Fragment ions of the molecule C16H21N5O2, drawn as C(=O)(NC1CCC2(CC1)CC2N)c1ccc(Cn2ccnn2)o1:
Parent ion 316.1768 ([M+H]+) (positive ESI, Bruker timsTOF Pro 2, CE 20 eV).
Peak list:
(83.050,7)[C5H7O+] (95.087,5)[C7H11+] (105.071,6)[C8H9+] (107.086,9)[C8H11+] (122.097,62)[C8H12N+]
(124.040,8)[C6H6NO2+] (126.056,18)[C6H8NO2+] (138.093,15)[C8H12NO+] (148.076,22)[C9H10NO+] (165.104,52)[C9H13N2O+]
(176.108,26)[C11H14NO+] (187.113,10) (202.123,7)[C13H16NO+] (218.119,46)[C13H16NO2+] (219.150,21)[C13H19N2O+]
(229.134,6)[C14H17N2O+] (230.119,40)[C14H16NO2+] (247.145,100)[C14H19N2O2+] (299.151,6)[C16H19N4O2+] (316.177,42)[C16H22N5O2+]
CCS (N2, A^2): 173.6
